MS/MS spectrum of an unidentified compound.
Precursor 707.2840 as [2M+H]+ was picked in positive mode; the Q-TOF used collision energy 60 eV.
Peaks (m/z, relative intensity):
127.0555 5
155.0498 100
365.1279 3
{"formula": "C19H19N3O4", "name": "3-[5-(methoxymethyl)-1,2,4-oxadiazol-3-yl]-4-(naphthalene-1-carbonyl)morpholine", "smiles": "COCc1nc(C2COCCN2C(=O)c2cccc3ccccc23)no1"}
